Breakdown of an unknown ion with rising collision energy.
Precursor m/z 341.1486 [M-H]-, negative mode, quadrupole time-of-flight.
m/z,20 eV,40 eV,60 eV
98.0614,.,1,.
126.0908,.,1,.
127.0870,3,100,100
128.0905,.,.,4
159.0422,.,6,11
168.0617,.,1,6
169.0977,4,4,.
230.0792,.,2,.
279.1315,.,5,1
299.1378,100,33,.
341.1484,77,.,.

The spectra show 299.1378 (C15H18F3N2O-) as the strongest signal at low energy, with 127.0870 (C6H11N2O-) taking its place at high energy.
Provide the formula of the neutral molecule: C17H21F3N2O2
Resolved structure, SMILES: CC(=O)N1CCCC(C(=O)NCc2ccc(C(F)(F)F)cc2C)C1
